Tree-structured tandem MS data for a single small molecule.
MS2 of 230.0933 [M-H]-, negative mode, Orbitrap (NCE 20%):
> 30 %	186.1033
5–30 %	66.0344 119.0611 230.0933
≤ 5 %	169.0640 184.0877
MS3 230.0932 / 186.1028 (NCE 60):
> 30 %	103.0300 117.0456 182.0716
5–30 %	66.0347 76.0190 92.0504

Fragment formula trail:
C12H12N3O2-, minus CO2 gives C11H12N3-
Which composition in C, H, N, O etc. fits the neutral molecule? C12H13N3O2. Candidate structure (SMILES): Cc1cnc2c(c1)c(C1CC1)nn2CC(=O)O.
